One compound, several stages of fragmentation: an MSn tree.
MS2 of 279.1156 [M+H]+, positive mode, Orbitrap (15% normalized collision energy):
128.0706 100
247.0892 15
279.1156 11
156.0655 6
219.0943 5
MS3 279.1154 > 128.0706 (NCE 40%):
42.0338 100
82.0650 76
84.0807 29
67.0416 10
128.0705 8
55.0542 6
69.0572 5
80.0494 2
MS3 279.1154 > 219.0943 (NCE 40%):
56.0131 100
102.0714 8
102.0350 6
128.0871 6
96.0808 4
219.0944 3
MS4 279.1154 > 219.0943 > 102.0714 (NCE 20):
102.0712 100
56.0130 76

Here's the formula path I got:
C11H17F2N2O4+ -(C5H7F2NO2)-> C6H10NO2+
C11H17F2N2O4+ -(C2H4O2)-> C9H13F2N2O2+ -(C4H4FNO2)-> C5H9FN+
Q: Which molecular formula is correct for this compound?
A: C11H16F2N2O4
Q: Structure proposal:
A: COC(=O)N1CCCC1C(=O)N1CC(OC(F)F)C1
